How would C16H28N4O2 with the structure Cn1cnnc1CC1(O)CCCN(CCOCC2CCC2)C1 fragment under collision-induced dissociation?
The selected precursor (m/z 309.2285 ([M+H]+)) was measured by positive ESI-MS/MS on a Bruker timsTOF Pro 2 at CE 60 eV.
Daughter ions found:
{"mzs": [126.092,98.072,98.097,96.082,180.139,108.081,110.097,208.170,122.097,99.068,98.061,80.050], "intensities": [100,46,39,35,27,18,16,15,14,14,13,13], "label": ["C7H12NO+","C4H8N3+","C6H12N+","C6H10N+","C11H18NO+","C7H10N+","C7H12N+","C13H22NO+","C8H12N+","","C5H8NO+","C5H6N+"]}
